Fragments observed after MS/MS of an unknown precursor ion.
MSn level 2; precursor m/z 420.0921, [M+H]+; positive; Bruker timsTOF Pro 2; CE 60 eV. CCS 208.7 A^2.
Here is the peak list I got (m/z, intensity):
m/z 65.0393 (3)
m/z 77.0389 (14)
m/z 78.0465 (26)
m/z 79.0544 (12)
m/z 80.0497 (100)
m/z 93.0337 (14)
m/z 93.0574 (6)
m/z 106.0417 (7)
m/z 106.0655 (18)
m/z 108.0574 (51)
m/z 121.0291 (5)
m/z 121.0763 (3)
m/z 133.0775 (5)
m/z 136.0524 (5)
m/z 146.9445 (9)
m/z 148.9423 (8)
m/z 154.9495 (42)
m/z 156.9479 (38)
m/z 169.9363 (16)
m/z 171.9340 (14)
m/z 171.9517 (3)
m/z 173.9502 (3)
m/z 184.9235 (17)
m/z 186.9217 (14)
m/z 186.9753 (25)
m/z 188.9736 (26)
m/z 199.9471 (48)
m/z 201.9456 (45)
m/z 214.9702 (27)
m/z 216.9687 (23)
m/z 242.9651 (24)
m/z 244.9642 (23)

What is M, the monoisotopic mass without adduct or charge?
419.0845
What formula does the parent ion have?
C19H23BrN3O3+
Peak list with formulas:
242.9651 C9H8BrO3+; 214.9702 C8H8BrO2+; 186.9753 C7H8BrO+; 154.9495 C6H4Br+; 106.0655 C7H8N+; 93.0574 C6H7N+; 80.0497 C5H6N+; 77.0389 C6H5+
Suggest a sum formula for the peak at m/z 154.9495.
C6H4Br+
Loss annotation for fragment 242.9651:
C10H15N3
Signature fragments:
77.0389 = phenyl
Elemental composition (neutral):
C19H22BrN3O3
Determine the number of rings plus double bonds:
10
Substructures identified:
amide, methoxy, tertiary amine, benzene ring, pyridine, piperazine, aryl bromide
Putative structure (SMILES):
COc1cc(C(=O)N2CCN(Cc3ccncc3)CC2)cc(OC)c1Br
So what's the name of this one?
1-(4-bromo-3,5-dimethoxybenzoyl)-4-[(pyridin-4-yl)methyl]piperazine
